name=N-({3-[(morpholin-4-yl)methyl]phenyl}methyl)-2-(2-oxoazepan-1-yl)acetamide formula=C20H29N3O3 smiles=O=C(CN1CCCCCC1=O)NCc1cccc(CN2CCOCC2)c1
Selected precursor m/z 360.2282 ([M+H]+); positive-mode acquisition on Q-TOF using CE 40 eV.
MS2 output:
mz,intensity
95.050,3
98.097,38
105.070,16
120.081,4
121.066,2
124.076,7
126.092,100
152.071,4
154.087,24
191.118,2
228.139,3
